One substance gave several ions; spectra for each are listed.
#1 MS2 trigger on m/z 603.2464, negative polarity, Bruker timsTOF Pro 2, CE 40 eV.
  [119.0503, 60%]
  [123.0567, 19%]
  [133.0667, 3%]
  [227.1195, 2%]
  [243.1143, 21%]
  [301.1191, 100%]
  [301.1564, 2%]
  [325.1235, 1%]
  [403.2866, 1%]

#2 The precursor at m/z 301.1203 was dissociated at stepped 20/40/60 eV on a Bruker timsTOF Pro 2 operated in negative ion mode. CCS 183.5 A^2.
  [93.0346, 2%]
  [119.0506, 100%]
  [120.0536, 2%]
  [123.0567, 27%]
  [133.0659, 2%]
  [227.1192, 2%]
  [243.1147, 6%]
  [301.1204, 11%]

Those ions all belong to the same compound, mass 302.1268 from 603.2464 as [2M-H]-, 302.1276 from 301.1203 as [M-H]-.
FORMULA: C16H18N2O4
FRAGMENTS: from the [M-H]- precursor, 243.1147 C14H15N2O2-, 123.0567 C6H7N2O-, 119.0506 C8H7O-
NAME: 2-(4-{1-[(1-methyl-1H-pyrrol-2-yl)formamido]ethyl}phenoxy)acetic acid
SMILES: CC(NC(=O)c1cccn1C)c1ccc(OCC(=O)O)cc1
